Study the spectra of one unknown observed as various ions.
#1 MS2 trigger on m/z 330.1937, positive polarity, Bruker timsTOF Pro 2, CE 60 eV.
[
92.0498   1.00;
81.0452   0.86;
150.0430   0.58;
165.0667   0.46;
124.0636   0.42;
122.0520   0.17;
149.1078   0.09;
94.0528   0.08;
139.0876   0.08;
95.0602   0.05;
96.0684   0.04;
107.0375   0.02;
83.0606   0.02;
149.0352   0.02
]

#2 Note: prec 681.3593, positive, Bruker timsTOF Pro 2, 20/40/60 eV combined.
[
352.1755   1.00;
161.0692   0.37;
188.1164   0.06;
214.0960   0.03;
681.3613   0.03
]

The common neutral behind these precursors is 329.1864 from 330.1937 as [M+H]+; 329.1850 from 681.3593 as [2M+Na]+.
1. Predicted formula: C17H23N5O2
2. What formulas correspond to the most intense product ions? from the [2M+Na]+ precursor, 352.1755 C17H23N5NaO2+; 214.0960 C10H13N3NaO+; 188.1164 C9H15N3Na+; 161.0692 C7H10N2NaO+
3. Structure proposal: COc1ccc(C)nc1NC(=O)NCc1ccn(C2CCCC2)n1
